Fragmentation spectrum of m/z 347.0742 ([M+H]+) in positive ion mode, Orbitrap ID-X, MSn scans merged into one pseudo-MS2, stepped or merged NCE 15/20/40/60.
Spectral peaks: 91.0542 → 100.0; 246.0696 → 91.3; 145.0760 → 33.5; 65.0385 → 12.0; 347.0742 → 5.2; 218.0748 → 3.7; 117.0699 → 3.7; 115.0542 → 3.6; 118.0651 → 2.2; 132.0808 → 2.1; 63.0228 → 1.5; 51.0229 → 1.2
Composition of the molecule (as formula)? C14H14N6OS2
Compound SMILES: Cn1c(Cc2ccccc2)nnc1SCC(=O)Nc1nncs1
Molecule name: 2-[(5-benzyl-4-methyl-4H-1,2,4-triazol-3-yl)sulfanyl]-N-(1,3,4-thiadiazol-2-yl)acetamide
